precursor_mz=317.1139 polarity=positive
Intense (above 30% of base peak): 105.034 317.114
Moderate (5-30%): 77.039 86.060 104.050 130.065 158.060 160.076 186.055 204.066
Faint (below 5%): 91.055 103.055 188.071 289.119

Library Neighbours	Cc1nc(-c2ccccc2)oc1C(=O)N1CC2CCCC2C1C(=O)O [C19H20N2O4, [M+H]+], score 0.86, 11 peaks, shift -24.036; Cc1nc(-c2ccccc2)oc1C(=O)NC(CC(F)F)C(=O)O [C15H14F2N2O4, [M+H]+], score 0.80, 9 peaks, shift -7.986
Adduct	[M+H]+
Neutral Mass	316.1059
Formula	C16H16N2O5
Fragments	186.055 C11H8NO2+, 160.076 C10H10NO+, 130.065 C9H8N+, 86.060 C4H8NO+, 77.039 C6H5+
Diagnostic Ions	77.039 = phenyl
Smiles	Cc1nc(-c2ccccc2)oc1C(=O)N1CCOCC1C(=O)O
Instrument	Bruker timsTOF Pro 2
Collision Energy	stepped 20/40/60 eV
Ccs	175.2
